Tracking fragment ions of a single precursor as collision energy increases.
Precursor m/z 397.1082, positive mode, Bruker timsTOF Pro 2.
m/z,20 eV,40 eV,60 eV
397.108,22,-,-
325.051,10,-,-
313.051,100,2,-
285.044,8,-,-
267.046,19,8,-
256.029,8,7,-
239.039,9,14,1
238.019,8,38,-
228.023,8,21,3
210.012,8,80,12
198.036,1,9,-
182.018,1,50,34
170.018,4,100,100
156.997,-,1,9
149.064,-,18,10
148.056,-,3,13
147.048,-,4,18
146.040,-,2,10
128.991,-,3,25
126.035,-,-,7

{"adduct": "[M+H]+", "fragments": "313.051 C12H11ClFN4O3+, 238.019 C10H6ClFN3O+, 128.991 C6H3ClF+", "formula": "C17H18ClFN4O4", "smiles": "Cc1c(C(=O)N(CC(=O)O)C2CCOCC2)nnn1-c1ccc(F)c(Cl)c1"}
